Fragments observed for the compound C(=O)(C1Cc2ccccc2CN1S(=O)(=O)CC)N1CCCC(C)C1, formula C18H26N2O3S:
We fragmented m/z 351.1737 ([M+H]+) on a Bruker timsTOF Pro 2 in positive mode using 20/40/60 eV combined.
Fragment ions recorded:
mz|RA [%]|label
130.066|100|C9H8N+
224.075|68|C11H14NO2S+
132.081|41|C9H10N+
351.174|27|C18H27N2O3S+
128.107|15|C7H14NO+
100.112|14|C6H14N+
220.101|13|
158.097|6|C11H12N+
117.058|4|C8H7N+
226.072|4|
103.054|4|C8H7+
105.070|3|C8H9+
115.055|3|C9H7+
CCS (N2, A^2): 178.0
